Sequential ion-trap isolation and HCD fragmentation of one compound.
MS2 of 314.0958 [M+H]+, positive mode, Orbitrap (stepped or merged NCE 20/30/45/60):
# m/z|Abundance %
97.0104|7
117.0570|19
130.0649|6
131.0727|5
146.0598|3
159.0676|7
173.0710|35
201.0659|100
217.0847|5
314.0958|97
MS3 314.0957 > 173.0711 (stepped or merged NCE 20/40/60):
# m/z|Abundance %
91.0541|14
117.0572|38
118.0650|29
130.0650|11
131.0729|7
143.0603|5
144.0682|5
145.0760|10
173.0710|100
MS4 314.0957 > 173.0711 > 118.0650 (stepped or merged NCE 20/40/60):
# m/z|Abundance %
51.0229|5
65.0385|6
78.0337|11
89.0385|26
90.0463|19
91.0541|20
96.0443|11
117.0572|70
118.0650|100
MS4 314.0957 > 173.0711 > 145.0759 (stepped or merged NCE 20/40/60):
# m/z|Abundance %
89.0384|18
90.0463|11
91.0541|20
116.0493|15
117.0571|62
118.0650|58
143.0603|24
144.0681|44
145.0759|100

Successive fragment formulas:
C16H16N3O2S+ -(C6H7NOS)-> C10H9N2O+ -(C2HNO)-> C8H8N+
C16H16N3O2S+ -(C6H7NOS)-> C10H9N2O+ -(CO)-> C9H9N2+
What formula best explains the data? C16H15N3O2S. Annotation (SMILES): O=C(NCc1ccnc(-c2ccco2)c1)NCc1cccs1.
